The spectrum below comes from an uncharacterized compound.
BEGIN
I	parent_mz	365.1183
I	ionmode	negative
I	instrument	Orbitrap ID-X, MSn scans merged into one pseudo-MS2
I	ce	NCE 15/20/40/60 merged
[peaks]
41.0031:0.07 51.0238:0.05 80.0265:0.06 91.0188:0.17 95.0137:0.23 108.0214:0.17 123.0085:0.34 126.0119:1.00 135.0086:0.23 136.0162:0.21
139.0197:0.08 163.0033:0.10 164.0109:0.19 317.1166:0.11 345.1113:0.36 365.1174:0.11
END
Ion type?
[M-H]-
Empirical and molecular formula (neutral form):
C22H19FO4
Predicted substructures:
carboxylic acid, benzene ring, aryl fluoride
Structural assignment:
Cc1ccccc1-c1cccc(COc2ccc(OCC(=O)O)c(F)c2)c1
